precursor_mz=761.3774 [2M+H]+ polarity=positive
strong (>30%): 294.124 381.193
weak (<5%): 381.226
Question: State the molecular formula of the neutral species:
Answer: C21H24N4O3
Question: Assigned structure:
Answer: Cc1ccc(NC(=O)c2ccc(NC3CC3)nc2)cc1C(=O)N1CCOCC1
Question: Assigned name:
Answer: 6-(cyclopropylamino)-N-[4-methyl-3-(morpholine-4-carbonyl)phenyl]pyridine-3-carboxamide
Question: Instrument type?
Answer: Bruker timsTOF Pro 2
Question: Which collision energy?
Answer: 40 eV
Question: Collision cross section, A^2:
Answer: 283.6
